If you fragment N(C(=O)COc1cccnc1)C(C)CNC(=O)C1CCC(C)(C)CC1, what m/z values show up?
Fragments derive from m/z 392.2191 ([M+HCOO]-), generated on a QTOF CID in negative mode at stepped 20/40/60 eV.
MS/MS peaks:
m/e = 93.0462,94.0304,150.1031,151.0511,154.1234,155.1080,208.1095,288.2097,346.2146
abundance = 0.07,0.16,0.03,0.02,0.03,0.07,0.33,0.21,1.00
assignment = C5H5N2-,C5H4NO-,C8H12N3-,C7H7N2O2-,C9H16NO-,-,C10H14N3O2-,C17H26N3O-,C19H28N3O3-
CCS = 200.7
